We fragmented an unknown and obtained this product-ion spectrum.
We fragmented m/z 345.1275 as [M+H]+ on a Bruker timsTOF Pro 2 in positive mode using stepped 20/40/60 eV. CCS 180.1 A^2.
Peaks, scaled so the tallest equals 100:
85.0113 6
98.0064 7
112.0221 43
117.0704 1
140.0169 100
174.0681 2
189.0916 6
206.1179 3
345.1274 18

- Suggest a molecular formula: C18H20N2O3S
- Annotation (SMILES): O=C(CCc1cscn1)N1CCCC1c1cccc2c1OCCO2
